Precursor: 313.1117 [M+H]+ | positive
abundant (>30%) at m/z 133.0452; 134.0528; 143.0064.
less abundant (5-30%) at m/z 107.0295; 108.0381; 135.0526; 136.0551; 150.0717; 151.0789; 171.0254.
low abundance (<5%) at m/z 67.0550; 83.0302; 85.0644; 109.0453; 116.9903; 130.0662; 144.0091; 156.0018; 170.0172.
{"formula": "C15H18ClFN2O2", "fragments": "143.0064 C7H5ClF+, 134.0528 C9H7F+, 133.0452 C9H6F+", "smiles": "O=C(NC1CCOCC1)NC1CC1c1ccc(Cl)c(F)c1", "instrument": "Bruker timsTOF Pro 2", "collision_energy": "60 eV", "ccs": "173.3"}
